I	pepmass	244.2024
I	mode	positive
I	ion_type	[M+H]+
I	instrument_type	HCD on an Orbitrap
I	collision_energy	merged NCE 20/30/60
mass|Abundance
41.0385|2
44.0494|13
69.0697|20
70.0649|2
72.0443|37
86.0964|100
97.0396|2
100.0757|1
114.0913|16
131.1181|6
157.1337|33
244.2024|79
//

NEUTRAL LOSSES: C4H9NO (morpholine) to 157.1337
FORMULA: C12H25N3O2
SMILES: CCC(C)C(N)C(=O)NCCN1CCOCC1
